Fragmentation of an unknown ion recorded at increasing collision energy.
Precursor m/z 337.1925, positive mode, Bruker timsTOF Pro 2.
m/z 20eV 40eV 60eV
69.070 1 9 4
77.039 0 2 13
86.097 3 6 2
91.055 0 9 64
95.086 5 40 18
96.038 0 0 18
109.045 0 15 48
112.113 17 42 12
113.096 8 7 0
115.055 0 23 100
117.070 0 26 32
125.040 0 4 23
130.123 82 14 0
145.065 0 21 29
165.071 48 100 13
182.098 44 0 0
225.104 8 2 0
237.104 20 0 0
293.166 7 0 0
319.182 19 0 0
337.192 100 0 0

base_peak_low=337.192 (C18H26FN2O3+); base_peak_high=115.055 (C9H7+)
- What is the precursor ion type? [M+H]+
- Identify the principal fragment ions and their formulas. 319.182 C18H24FN2O2+, 237.104 C12H14FN2O2+, 182.098 C10H13FNO+, 165.071 C10H10FO+, 145.065 C10H9O+, 130.123 C7H16NO+, 125.040 C7H6FO+, 117.070 C9H9+
- Write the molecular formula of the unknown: C18H25FN2O3
- Any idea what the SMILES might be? CC1CC(CNC(=O)NCc2cccc(OC3CC3)c2F)C(C)O1
